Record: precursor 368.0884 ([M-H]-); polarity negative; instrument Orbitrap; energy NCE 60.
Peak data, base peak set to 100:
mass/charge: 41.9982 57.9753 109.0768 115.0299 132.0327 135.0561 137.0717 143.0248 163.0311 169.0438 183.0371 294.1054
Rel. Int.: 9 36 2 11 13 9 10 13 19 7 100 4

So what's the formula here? C16H17F2N3O3S
Detected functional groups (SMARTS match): amide, thioether, benzene ring, pyrimidine
Title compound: MMP-9-IN-1
What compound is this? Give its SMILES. CCCc1cc(=O)[nH]c(SCC(=O)Nc2ccc(OC(F)F)cc2)n1
